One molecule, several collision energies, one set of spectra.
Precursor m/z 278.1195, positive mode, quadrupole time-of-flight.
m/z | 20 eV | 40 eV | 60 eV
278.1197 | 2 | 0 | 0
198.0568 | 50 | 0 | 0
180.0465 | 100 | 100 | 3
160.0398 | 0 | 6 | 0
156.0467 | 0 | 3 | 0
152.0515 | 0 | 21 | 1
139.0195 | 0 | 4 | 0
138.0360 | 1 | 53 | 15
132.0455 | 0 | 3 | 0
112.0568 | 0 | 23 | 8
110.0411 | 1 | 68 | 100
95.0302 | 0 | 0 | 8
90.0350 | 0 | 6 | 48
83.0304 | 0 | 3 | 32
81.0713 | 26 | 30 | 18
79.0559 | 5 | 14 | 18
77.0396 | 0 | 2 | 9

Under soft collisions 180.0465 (C9H7FNO2+) leads; under hard collisions 110.0411 (C6H5FN+) leads.
Adduct: [M+H-H2O]+
Fragments: 198.0568 C9H9FNO3+; 180.0465 C9H7FNO2+; 152.0515 C8H7FNO+; 138.0360 C7H5FNO+; 112.0568 C6H7FN+; 110.0411 C6H5FN+; 81.0713 C6H9+
Formula: C15H18FNO4
Smiles: CC(=O)Nc1cc(C(=O)OCC2(O)CCCC2)ccc1F
Name: (1-hydroxycyclopentyl)methyl 3-acetamido-4-fluorobenzoate
